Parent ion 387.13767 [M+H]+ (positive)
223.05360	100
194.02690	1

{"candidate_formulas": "C15H25F2O7P (-0.5 ppm), C20H22N2O4S (+0.9 ppm), C12H22Cl2F2N8 (-2.2 ppm), C17H20F2N2O6 (+3.8 ppm), C14H24F2N2O6S (-5.0 ppm); 69 CHNOPSFCl formulas within 5 ppm", "formula": "C20H22N2O4S", "name": "N-[1-(4-ethoxyphenyl)-2-hydroxyethyl]-N-methylisoquinoline-5-sulfonamide", "smiles": "CCOc1ccc(C(CO)N(C)S(=O)(=O)c2cccc3cnccc23)cc1", "instrument": "Orbitrap ID-X", "collision_energy": "NCE 30"}
